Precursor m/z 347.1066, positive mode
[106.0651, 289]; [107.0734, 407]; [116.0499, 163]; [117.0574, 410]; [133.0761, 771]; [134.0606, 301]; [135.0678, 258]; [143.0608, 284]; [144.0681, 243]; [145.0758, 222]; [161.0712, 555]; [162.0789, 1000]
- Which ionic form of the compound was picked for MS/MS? [M+H]+
- Formulas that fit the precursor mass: C12H21F2O7P (+0.1 ppm), C17H24ClFS2 (+0.4 ppm), C17H18N2O4S (+1.7 ppm), C13H22Cl2F2N2O2 (-9.6 ppm); 93 CHNOPSFCl formulas within 10 ppm
- Which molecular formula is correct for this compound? C17H18N2O4S
- Structure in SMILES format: CCOc1ccc(S(=O)(=O)Nc2ccc3c(c2)CCC(=O)N3)cc1
- Which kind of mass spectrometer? Bruker timsTOF Pro 2
- Energy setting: 60 eV
- Collision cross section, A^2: 192.8
